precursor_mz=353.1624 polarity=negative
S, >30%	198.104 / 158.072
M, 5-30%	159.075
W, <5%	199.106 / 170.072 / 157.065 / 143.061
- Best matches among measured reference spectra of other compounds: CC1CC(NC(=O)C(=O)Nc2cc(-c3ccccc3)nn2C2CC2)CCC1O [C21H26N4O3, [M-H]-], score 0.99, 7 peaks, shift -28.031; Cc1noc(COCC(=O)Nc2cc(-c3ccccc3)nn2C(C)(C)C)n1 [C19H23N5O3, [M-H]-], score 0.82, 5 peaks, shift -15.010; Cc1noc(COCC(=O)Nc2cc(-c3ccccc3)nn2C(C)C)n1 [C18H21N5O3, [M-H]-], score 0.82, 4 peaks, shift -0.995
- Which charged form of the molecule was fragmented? [M-H]-
- Mass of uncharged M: 354.1692
- Molecular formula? C19H22N4O3
- What's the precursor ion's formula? C19H21N4O3-
- Degree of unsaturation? 11
- Top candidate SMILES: O=C(Nc1cc(-c2ccccc2)nn1C1CC1)C(=O)NC1CC(CO)C1
- Which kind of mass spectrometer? Bruker timsTOF Pro 2
- Which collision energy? 40 eV
- Collision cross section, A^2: 200.7
